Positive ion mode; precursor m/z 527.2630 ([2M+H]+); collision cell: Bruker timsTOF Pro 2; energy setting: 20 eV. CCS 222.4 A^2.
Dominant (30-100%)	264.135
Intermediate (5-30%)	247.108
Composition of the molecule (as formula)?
C13H17N3O3
Which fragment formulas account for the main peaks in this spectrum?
264.135 C13H18N3O3+, 247.108 C13H15N2O3+
Can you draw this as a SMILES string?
CC(C)c1cc(C(=O)NC2(C(N)=O)CC2)cc(O)n1
Proposed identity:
N-(1-carbamoylcyclopropyl)-2-hydroxy-6-(propan-2-yl)pyridine-4-carboxamide
